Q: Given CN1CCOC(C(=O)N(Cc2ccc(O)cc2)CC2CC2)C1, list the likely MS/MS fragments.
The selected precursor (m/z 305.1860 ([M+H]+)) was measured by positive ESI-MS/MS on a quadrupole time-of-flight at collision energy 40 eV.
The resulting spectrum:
high (30-100%): 107.0494 [C7H7O+] / 100.0759 [C5H10NO+]
mid (5-30%): 199.1445 [C10H19N2O2+] / 77.0387 [C6H5+] / 145.0975 [C6H13N2O2+] / 70.0652 [C4H8N+]
low (0-5%): 72.0803 [C4H10N+] / 79.0542 [C6H7+]
Ion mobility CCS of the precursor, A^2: 176.2
